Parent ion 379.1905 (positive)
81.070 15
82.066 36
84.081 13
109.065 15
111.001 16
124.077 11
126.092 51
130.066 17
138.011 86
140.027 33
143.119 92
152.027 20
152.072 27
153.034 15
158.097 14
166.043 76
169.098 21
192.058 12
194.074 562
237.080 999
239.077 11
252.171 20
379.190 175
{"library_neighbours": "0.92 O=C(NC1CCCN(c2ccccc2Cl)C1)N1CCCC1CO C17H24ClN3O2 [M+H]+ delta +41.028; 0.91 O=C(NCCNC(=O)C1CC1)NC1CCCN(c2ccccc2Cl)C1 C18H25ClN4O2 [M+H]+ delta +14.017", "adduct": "[M+H]+", "formula": "C19H27ClN4O2", "precursor_ion": "C19H28ClN4O2+", "smiles": "NC(=O)CC1CCN(C(=O)NC2CCCN(c3ccccc3Cl)C2)CC1", "instrument": "Bruker timsTOF Pro 2", "collision_energy": "20/40/60 eV combined", "ccs": "188.1"}
